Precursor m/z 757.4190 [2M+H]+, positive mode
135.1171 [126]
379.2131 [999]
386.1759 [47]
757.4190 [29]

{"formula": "C22H26N4O2", "precursor_ion": "C44H53N8O4+", "smiles": "Cc1[nH]c(=O)c(C#N)c(C)c1CCc1nc(C23CC4CC(CC(C4)C2)C3)no1", "instrument": "Bruker timsTOF Pro 2", "collision_energy": "stepped 20/40/60 eV", "ccs": "269.5"}
